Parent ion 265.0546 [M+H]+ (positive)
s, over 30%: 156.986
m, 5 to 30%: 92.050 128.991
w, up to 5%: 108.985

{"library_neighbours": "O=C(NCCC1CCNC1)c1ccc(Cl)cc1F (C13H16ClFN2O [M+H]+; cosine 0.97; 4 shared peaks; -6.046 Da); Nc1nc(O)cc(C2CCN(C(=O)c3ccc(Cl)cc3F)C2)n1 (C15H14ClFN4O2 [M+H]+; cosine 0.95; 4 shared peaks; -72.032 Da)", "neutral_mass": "264.0466", "candidate_formulas": "C15H14Cl2 (+0.3 ppm), C13H10ClFN2O (+2.9 ppm), C5H8F4N4O4 (-3.2 ppm), C5H14ClFN4O3S (+5.3 ppm), C7H12ClF3N2O3 (-5.8 ppm); 37 CHNOPSFCl formulas within 10 ppm", "formula": "C13H10ClFN2O", "fragments": "156.986 C7H3ClFO+, 128.991 C6H3ClF+, 108.985 C6H2Cl+", "smiles": "c1ccc(CNC(=O)c2ccc(Cl)cc2F)nc1", "instrument": "Bruker timsTOF Pro 2", "collision_energy": "40 eV", "ccs": "155.2"}
